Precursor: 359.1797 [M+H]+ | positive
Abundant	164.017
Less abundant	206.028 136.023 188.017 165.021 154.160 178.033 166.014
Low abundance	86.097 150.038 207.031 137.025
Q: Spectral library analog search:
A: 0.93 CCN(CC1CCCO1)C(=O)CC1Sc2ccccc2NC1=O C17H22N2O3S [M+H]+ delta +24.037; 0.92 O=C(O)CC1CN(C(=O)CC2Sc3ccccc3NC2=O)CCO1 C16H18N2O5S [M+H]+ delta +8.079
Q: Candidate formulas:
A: C14H32Cl2N4S (-0.1 ppm), C20H26N2O2S (+2.6 ppm), C15H32FO4PS (-5.2 ppm), C11H26N4O9 (+6.8 ppm), C21H27O3P (+7.4 ppm); 67 CHNOPSFCl formulas within 10 ppm
Q: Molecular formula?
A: C20H26N2O2S
Q: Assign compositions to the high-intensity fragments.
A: 206.028 C10H8NO2S+; 188.017 C10H6NOS+; 178.033 C9H8NOS+; 164.017 C8H6NOS+; 154.160 C10H20N+; 150.038 C8H8NS+; 136.023 C7H6NS+; 86.097 C5H12N+
Q: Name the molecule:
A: N,N-dicyclopentyl-2-(3-oxo-3,4-dihydro-2H-1,4-benzothiazin-2-yl)acetamide
Q: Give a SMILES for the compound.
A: c12ccccc1NC(=O)C(CC(=O)N(C1CCCC1)C1CCCC1)S2
Q: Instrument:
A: Bruker timsTOF Pro 2
Q: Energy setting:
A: 40 eV
Q: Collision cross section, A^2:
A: 187.1
